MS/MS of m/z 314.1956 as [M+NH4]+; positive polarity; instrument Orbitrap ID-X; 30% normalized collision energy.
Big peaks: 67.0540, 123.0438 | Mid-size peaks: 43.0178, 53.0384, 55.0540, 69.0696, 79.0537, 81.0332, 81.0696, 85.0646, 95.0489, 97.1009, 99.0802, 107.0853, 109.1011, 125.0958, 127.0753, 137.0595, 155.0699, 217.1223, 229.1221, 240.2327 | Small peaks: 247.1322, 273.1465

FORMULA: C16H24O5
SMILES: COC1C(=O)CCC2(CO2)C1(O)C1(C)OC1CC=C(C)C
NAME: Ovalicin
REPORTED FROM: Pseudallescheria boydii
